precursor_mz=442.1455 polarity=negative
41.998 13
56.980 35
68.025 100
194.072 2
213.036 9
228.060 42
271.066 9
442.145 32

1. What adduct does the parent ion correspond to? [M-H]-
2. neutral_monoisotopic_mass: 443.1528
3. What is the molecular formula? C23H21N7OS
4. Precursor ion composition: C23H20N7OS-
5. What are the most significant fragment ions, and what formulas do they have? 271.066 C13H11N4OS-; 228.060 C12H10N3S-; 68.025 C2H2N3-; 41.998 CNO-
6. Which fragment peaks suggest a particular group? 41.998 = cyanate
7. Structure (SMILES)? Cc1nn(C)c2nc(-c3cccs3)cc(C(=O)NCc3ccccc3Cn3cncn3)c12
8. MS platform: Orbitrap ID-X, MSn scans merged into one pseudo-MS2
9. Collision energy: stepped or merged NCE 20/30/40/60
